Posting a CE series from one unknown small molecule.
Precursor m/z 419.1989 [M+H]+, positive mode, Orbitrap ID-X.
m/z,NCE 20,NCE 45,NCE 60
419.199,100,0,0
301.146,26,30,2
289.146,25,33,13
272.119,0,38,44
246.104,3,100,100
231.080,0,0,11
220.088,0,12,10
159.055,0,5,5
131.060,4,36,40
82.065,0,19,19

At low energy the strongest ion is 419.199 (C23H24FN6O+), but at high energy 246.104 (C13H13FN3O+) outgrows it.
Question: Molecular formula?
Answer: C23H23FN6O
Question: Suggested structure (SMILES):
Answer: COc1ccc(-c2ncnc(N3CCN(Cc4nc5ccccc5[nH]4)CC3)c2F)cc1
